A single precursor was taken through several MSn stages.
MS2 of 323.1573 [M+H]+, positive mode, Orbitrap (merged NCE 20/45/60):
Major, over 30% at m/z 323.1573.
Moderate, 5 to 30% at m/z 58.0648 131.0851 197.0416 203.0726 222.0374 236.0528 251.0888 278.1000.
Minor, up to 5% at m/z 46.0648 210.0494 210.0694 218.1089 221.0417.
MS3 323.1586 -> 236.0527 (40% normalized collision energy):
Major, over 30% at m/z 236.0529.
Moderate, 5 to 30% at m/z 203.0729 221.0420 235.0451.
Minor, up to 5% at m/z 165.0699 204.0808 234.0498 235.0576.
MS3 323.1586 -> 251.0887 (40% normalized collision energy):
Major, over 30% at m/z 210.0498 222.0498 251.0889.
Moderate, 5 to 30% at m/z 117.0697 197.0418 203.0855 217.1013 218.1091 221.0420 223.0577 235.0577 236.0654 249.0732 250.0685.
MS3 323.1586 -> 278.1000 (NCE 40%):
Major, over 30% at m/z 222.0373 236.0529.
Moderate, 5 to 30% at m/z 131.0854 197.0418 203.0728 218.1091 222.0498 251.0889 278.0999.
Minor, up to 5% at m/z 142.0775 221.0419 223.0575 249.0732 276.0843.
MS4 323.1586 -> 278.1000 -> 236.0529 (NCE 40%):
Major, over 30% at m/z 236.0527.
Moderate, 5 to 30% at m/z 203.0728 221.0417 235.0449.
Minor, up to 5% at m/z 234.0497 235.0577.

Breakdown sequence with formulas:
C20H23N2S+ -(C5H13N)-> C15H10NS+
C20H23N2S+ -(C3H8N2)-> C17H15S+
C20H23N2S+ -(C2H7N)-> C18H16NS+ -(C3H6)-> C15H10NS+
formula: C20H22N2S
smiles: CN(C)CCCC1c2ccccc2Sc2ccccc2C1C#N
